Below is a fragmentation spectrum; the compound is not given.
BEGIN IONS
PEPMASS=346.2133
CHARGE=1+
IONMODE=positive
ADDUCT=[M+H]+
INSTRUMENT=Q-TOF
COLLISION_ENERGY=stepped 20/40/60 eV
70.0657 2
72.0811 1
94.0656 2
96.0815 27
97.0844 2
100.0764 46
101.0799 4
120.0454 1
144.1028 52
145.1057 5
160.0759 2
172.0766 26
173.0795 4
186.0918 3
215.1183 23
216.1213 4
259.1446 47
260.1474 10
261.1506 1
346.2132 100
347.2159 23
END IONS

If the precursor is [M+H]+, then M = 346.2133 - 1.0073 = 345.2060 Da.
Candidates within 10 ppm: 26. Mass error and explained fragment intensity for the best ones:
C10H29FN7O3P +1.9 ppm, 72%
C19H27N3O3 +2.3 ppm, 82%
C12H24FN9O2 +6.7 ppm, 72%
In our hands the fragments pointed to C19H27N3O3: +2.3 ppm, RDBE 8.
Annotated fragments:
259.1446 C15H19N2O2+, loss of morpholine (C4H9NO)
215.1183 C13H15N2O+, loss of C6H13NO2
172.0766 C11H10NO+, loss of C8H18N2O2
144.1028 C7H14NO2+, loss of C12H14N2O
100.0764 C5H10NO+, loss of C14H18N2O2; methylene-morpholinium
96.0815 C6H10N+, loss of C13H18N2O3
The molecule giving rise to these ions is OC(CN1CCOCC1)CN1CCC(c2nc3ccccc3o2)CC1 (C19H27N3O3).
